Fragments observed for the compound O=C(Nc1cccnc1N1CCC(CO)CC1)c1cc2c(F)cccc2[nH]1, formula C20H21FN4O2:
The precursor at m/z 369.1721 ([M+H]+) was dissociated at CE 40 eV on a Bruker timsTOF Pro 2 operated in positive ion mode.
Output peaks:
less abundant (5–30 %)	162.103 162.036 110.072 93.045 120.056 148.088 188.119 161.095
abundant (> 30 %)	122.072 190.134 136.088 208.145
